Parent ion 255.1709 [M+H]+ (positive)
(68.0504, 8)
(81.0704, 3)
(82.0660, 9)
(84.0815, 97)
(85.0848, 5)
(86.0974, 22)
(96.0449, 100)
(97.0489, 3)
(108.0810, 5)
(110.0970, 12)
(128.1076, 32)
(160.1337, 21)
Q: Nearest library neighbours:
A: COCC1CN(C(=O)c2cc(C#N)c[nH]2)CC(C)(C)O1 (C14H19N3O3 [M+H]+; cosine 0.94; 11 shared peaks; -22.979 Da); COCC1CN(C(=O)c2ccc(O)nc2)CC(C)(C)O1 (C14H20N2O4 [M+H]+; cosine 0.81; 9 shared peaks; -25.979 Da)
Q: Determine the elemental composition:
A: C13H22N2O3
Q: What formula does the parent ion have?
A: C13H23N2O3+
Q: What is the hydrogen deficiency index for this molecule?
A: 4
Q: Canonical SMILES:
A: COCC1CN(Cc2cnoc2C)CC(C)(C)O1
Q: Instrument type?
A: Bruker timsTOF Pro 2
Q: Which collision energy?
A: 40 eV
Q: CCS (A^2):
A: 162.3
